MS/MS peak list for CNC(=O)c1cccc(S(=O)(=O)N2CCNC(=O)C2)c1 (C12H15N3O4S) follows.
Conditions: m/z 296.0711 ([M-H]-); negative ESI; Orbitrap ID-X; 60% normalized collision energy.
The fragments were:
(134.0614, 1.000) "C8H8NO-"; (63.9623, 0.168) "O2S-"; (64.9701, 0.117) "HO2S-"; (141.0018, 0.076) "C6H5O2S-"; (150.0564, 0.069); (99.0565, 0.053) "C4H7N2O-"; (198.0235, 0.043) "C8H8NO3S-"; (163.0192, 0.025)
